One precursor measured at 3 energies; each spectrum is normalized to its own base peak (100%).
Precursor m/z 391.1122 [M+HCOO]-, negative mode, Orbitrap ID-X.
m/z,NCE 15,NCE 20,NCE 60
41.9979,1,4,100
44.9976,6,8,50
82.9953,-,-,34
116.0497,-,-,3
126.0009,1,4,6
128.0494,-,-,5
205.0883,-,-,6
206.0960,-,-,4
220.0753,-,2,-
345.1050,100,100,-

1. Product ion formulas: 82.9953 C4H3S-, 41.9979 CNO-
2. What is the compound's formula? C21H18N2OS
3. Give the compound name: N-[2-(1H-indol-3-yl)-2-phenylethyl]thiophene-2-carboxamide
4. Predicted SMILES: O=C(NCC(c1ccccc1)c1c[nH]c2ccccc12)c1cccs1
